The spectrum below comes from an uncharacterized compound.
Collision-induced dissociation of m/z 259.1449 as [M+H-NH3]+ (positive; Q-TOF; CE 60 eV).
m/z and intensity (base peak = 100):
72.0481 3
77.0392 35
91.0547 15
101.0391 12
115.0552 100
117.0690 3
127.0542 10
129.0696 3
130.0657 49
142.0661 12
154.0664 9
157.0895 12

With [M+H-NH3]+ as the ion type, we get M = 259.1449 + 16.0193 = 275.1642.
Neutral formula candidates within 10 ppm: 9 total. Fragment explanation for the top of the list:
C8H21N9S +0.4 ppm, 19%
C15H21N3O2 +2.9 ppm, 98%
C8H18FN9O +8.5 ppm, 94%
C12H25N3O2S -9.4 ppm, 23%
Fragment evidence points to C15H21N3O2; deviation +2.9 ppm, 7 rings plus double bonds.
The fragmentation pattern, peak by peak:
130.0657 C9H8N+, loss of C6H11NO2
115.0552 C9H7+, loss of C6H12N2O2
101.0391 C8H5+, loss of C7H14N2O2
91.0547 C7H7+, loss of C8H12N2O2; benzyl/tropylium
77.0392 C6H5+, loss of C9H14N2O2; phenyl
Rough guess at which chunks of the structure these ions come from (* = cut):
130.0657 *C1Cc2ccccc2C1N
115.0552 *C1Cc2ccccc2C1*
91.0547 *Cc1ccccc1*
77.0392 *c1ccccc1*
Our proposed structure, CCOC1CN(C(=O)NC2Cc3ccccc3C2N)C1, matches the formula C15H21N3O2.
